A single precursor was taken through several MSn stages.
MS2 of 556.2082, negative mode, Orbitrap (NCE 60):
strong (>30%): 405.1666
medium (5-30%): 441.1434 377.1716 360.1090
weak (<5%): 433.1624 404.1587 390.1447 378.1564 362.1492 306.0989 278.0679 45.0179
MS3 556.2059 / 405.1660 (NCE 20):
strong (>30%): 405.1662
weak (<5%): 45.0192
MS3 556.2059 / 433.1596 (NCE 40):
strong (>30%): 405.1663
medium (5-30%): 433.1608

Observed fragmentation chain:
C26H31ClN7O5-, minus C4H10ClNO gives C22H21N6O4-
How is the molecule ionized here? [M-H]-
Predicted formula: C26H32ClN7O5
Putative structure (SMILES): O=C(C1CCN(c2ncc(Cl)c(Nc3cc(OC)c4c(c3)cc(OCC(=O)NC)c(=O)n4C)n2)CC1)N(C)C
